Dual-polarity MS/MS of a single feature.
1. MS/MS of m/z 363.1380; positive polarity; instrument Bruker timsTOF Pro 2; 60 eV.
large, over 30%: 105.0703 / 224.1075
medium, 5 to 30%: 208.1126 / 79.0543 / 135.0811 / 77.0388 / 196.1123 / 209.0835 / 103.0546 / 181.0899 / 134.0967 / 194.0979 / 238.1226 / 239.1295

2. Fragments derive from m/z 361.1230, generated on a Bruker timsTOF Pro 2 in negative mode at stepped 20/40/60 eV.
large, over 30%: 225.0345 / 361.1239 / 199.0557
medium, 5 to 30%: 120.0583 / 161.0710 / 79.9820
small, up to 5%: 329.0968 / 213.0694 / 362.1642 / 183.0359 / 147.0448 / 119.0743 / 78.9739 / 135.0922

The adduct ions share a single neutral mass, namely 362.1307 from 363.1380 as [M+H]+, 362.1303 from 361.1230 as [M-H]-.
Best-fit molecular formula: C18H22N2O4S. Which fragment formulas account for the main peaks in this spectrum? from the [M-H]- precursor, 329.0968 C17H17N2O3S-; 120.0583 C8H8O-; 79.9820 H2NO2S-. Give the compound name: N-(2,3-dimethyl-5-sulfamoylphenyl)-2-(2-methoxy-5-methylphenyl)acetamide. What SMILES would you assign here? COc1ccc(C)cc1CC(=O)Nc1cc(S(N)(=O)=O)cc(C)c1C.
